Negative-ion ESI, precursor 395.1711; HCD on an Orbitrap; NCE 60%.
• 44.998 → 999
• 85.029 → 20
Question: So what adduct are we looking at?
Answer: [M+HCOO]-
Question: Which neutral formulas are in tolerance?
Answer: C19H26O6 (-0.1 ppm), C13H19FN10O (+0.5 ppm), C12H23F5N4O2 (-3.5 ppm), C10H25F3N6O2S (+4.9 ppm); 26 CHNOPSFCl formulas within 5 ppm
Question: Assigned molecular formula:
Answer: C19H26O6
Question: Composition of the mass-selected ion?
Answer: C20H27O8-
Question: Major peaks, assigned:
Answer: 44.998 CHO2-
Question: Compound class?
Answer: Prenol lipids / Terpene lactones
Question: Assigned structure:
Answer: C=C(C)C(=O)OC1CC(CO)CCCC(CO)=CC2OC(=O)C(=C)C21
Question: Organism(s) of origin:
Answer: Sigesbeckia orientalis, Parkinsonia aculeata
